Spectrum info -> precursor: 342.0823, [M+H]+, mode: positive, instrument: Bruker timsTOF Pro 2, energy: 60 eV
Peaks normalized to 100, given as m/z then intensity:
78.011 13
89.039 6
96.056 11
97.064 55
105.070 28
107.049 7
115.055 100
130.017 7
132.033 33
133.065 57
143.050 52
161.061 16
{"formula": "C15H14ClF2N3O2", "smiles": "Cn1cc(Cl)c(NC(=O)C2CC2c2ccc(OC(F)F)cc2)n1"}
